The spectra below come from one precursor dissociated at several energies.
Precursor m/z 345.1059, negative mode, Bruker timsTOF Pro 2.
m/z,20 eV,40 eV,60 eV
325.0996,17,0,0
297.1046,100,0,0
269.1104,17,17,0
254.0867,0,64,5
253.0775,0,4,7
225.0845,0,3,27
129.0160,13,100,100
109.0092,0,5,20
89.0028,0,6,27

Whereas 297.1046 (C17H14FN2O2-) is the most intense fragment under gentle conditions, 129.0160 (C6H3F2O-) prevails under harsh ones.
Question: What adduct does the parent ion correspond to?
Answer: [M-H]-
Question: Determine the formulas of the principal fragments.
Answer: 325.0996 C18H14FN2O3-, 297.1046 C17H14FN2O2-, 129.0160 C6H3F2O-, 109.0092 C6H2FO-, 89.0028 C6HO-
Question: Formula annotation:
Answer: C18H16F2N2O3
Question: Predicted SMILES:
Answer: c12ccc(NC(=O)COc3ccc(F)cc3F)cc1CCC(=O)N2C
